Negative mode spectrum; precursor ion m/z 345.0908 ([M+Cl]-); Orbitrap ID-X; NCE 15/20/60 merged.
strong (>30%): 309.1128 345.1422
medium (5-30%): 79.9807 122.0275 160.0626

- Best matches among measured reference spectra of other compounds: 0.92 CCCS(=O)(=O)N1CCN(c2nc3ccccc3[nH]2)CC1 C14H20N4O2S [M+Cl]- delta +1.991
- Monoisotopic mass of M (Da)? 310.1212
- Candidate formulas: C12H24ClN2O3P (+0.3 ppm), C12H18N6O2S (+0.7 ppm), C19H18O4 (+2.9 ppm), C17H20F2OS (+3.6 ppm), C13H20F2O6 (-4.5 ppm); 21 CHNOPSFCl formulas within 5 ppm
- Molecular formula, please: C12H18N6O2S
- Neutral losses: ClH (hydrogen chloride) to 309.1128
- Assigned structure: O=S(=O)(CCC)NCCNc1ccc(-n2cccn2)nn1
- Proposed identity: N-(2-((6-(1H-pyrazol-1-yl)pyridazin-3-yl)amino)ethyl)propane-1-sulfonamide
